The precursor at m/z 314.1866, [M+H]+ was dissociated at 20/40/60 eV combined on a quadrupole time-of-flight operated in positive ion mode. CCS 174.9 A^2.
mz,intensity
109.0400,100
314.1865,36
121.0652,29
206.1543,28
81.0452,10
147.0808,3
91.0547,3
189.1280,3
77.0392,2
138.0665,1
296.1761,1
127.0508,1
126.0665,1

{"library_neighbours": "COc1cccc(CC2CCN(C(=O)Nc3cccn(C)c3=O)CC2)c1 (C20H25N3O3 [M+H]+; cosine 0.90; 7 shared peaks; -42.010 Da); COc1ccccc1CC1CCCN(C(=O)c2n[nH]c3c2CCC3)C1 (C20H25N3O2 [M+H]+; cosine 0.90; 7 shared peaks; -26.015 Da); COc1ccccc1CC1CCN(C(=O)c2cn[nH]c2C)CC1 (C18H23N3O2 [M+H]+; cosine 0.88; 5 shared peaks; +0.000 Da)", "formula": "C18H23N3O2", "fragments": "206.1543 C13H20NO+, 147.0808 C10H11O+, 121.0652 C8H9O+, 109.0400 C5H5N2O+, 81.0452 C4H5N2+", "diagnostic_ions": "91.0547 = benzyl/tropylium", "groups": "amide; methoxy; benzene ring; imidazole", "smiles": "COc1ccc(C2CCCCCN2C(=O)c2c[nH]c(C)n2)cc1"}
